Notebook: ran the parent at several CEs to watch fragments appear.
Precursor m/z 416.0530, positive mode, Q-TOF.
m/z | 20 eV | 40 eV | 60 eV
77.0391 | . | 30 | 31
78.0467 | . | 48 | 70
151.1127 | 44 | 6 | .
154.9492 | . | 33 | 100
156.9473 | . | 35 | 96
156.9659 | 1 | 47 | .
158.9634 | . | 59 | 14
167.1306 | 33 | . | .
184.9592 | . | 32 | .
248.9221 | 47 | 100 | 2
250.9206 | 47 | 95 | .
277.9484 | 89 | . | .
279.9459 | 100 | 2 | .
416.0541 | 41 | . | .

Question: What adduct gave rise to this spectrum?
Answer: [M+H]+
Question: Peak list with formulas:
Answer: 277.9484 C8H9BrNO3S+, 248.9221 C7H6BrO3S+, 184.9592 C7H6BrO+, 167.1306 C10H17NO+, 156.9659 C6H6Br+, 154.9492 C6H4Br+, 151.1127 C10H15O+, 78.0467 C6H6+
Question: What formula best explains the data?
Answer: C17H22BrNO4S
Question: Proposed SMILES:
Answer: COc1ccc(Br)cc1S(=O)(=O)N1CC2(CCOCC2)C1C1CC1
Question: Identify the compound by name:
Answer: 2-(5-bromo-2-methoxybenzenesulfonyl)-1-cyclopropyl-7-oxa-2-azaspiro[3.5]nonane
